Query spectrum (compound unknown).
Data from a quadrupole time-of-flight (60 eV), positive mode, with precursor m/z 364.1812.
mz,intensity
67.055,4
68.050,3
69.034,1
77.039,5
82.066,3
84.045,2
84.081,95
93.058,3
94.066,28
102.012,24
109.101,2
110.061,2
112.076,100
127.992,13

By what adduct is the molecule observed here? [M+H]+. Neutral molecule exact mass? 363.1729. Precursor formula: C17H26N5O2S+. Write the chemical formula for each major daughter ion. 127.992 C3H2N3OS+; 112.076 C6H10NO+; 102.012 C2H4N3S+; 94.066 C6H8N+; 84.081 C5H10N+. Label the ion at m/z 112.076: C6H10NO+. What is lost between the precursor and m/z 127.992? C14H24N2O. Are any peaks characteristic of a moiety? 84.081 = tetrahydropyridinium (piperidine type). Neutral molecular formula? C17H25N5O2S. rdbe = 8. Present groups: amide, urea, piperidine. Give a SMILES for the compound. O=C(Nc1nncs1)C1CCN(C(=O)NCC2CC3CCC2C3)CC1.
